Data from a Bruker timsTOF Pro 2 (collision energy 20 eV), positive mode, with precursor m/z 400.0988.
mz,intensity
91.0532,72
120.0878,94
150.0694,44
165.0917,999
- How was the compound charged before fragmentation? [M+H]+
- Formula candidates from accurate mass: C18H22ClNO5S (+2.0 ppm), C11H21N5O7S2 (+8.2 ppm), C14H17F4N3O4S (+9.9 ppm); 180 CHNOPSFCl formulas within 10 ppm
- Formula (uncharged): C18H22ClNO5S
- Diagnostic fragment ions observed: 91.0532 = benzyl/tropylium
- What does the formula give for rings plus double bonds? 8
- Present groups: methoxy, sulfonamide, benzene ring, aryl chloride
- Predicted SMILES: CCOc1ccc(Cl)cc1S(=O)(=O)NCCc1ccc(OC)c(OC)c1
